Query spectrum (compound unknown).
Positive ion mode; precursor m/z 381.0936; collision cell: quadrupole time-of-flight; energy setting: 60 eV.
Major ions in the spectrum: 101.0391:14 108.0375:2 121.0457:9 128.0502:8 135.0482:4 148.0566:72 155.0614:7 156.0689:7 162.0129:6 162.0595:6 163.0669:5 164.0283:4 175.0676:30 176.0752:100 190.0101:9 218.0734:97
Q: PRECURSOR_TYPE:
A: [M+H]+
Q: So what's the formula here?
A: C18H13FN6OS
Q: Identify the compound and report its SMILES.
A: O=C(NCc1ccc(-n2ccnc2)c(F)c1)c1csc(-c2cnccn2)n1
Q: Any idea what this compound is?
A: N-{[3-fluoro-4-(1H-imidazol-1-yl)phenyl]methyl}-2-(pyrazin-2-yl)-1,3-thiazole-4-carboxamide
